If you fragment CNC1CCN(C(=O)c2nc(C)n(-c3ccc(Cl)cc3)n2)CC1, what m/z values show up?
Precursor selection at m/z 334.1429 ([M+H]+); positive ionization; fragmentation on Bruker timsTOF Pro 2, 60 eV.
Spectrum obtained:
+++ >30%: 151.0062 220.0279 [C10H7ClN3O+] 98.9998 | ++ 5-30%: 111.0000 [C6H4Cl+] 139.0054 | + <5%: 123.9958 233.0588 [C11H10ClN4+] 84.0817 [C5H10N+]
